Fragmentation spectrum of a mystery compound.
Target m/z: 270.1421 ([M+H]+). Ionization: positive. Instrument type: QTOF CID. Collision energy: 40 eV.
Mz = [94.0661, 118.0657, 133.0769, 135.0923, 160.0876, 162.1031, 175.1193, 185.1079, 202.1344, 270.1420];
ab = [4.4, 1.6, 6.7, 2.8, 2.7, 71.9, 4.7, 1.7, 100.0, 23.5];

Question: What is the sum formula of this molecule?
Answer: C13H17F2N3O
Question: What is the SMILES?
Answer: Cc1cc(N2CCC(OC(F)F)C2)nc(C2CC2)n1
